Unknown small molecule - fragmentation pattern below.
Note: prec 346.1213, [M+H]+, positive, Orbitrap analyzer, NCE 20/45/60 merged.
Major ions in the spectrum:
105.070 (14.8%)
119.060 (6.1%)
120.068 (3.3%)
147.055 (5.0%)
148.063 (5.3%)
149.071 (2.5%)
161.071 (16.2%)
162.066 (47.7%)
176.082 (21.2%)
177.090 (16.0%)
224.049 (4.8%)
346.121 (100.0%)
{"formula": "C17H19N3O3S", "groups": "sulfonamide, benzene ring, furan, pyrazole", "smiles": "Cc1cccc(CS(=O)(=O)NCc2ccc(-c3ccnn3C)o2)c1"}
